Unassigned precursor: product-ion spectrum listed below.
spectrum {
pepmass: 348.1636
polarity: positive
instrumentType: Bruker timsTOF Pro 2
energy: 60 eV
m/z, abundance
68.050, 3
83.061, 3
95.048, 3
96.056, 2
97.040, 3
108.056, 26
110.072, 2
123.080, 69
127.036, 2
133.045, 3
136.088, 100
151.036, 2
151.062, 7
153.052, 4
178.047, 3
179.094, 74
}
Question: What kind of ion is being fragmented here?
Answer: [M+H]+
Question: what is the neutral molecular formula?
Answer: C17H19F2N5O
Question: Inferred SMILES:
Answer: Fc1cc(F)cc2c1CCN(C(=O)NCCc1nnc3n1CCC3)C2
